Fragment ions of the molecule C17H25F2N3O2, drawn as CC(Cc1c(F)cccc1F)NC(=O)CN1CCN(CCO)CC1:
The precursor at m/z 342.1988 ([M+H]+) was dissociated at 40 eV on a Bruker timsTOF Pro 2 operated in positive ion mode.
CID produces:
**STRONG [> 30 %]** 143.119 100.076 98.084
**MEDIUM [5–30 %]** 70.065 128.095
**WEAK [≤ 5 %]** 113.107 97.076
